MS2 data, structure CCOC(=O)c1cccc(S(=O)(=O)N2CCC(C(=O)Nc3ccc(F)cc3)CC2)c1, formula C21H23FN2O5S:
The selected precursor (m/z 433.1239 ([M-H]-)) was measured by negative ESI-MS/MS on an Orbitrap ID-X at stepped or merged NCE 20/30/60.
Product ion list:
[79.981,0.128] <H2NO2S->
[91.042,0.124] <C6H5N->
[110.041,0.073] <C6H5FN->
[121.029,0.108] <C7H5O2->
[135.032,0.209]
[156.012,0.196] <C6H6NO2S->
[164.071,0.171]
[200.002,0.027] <C7H6NO4S->
[213.022,0.293] <C9H9O4S->
[228.033,1.000] <C9H10NO4S->
[322.075,0.024] <C15H16NO5S->
[433.124,0.397] <C21H22FN2O5S->
